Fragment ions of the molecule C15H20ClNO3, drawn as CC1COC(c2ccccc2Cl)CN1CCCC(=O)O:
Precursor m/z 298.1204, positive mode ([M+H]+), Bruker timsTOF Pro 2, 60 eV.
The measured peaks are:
- INTENSE (above 30% of base peak): 130.066 125.016 119.073 118.065 103.054 91.054
- MODERATE (5-30%): 154.042 117.057 87.044 77.039 69.034
